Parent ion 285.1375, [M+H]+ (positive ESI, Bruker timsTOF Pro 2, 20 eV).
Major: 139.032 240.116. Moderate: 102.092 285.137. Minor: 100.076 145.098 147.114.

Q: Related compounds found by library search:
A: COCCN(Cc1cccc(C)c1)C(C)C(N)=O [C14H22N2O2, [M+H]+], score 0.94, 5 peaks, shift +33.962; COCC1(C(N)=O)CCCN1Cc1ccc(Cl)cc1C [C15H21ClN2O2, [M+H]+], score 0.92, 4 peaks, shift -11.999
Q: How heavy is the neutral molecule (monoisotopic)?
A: 284.1292
Q: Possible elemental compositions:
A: C11H24O6S (+3.0 ppm), C14H21ClN2O2 (+3.8 ppm), C20H16N2 (-4.0 ppm); 25 CHNOPSFCl formulas within 10 ppm
Q: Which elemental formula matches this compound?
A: C14H21ClN2O2
Q: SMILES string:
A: COCCN(Cc1ccc(C)c(Cl)c1)C(C)C(N)=O
